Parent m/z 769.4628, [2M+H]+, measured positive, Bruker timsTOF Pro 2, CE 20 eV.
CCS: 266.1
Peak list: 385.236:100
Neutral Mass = 384.2274
Formula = C20H28N6O2
